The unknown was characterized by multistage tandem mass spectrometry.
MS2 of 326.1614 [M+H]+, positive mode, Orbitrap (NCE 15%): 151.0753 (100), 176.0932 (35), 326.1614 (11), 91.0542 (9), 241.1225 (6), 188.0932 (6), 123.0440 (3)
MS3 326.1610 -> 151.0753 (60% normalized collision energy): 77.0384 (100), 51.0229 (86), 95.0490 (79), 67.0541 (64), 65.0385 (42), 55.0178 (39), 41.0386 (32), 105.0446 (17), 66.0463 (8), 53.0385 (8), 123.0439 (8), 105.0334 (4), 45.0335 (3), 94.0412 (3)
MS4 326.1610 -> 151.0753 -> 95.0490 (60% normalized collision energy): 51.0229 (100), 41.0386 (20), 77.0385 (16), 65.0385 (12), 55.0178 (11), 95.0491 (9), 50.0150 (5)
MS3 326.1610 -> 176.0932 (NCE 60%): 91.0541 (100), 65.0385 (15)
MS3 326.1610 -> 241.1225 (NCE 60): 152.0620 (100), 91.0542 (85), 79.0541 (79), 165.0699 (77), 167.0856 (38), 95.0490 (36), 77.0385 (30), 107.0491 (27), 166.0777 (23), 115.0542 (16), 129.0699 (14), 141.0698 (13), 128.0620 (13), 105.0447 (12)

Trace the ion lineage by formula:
C17H20N5O2+ -(C8H9N5)-> C9H11O2+ -(C3H4O)-> C6H7O+
C17H20N5O2+ -(C9H10O2)-> C8H10N5+
C17H20N5O2+ -(CH3N5)-> C16H17O2+
Formula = C17H19N5O2
Smiles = CCOc1cccc(CNc2nn[nH]n2)c1OCc1ccccc1
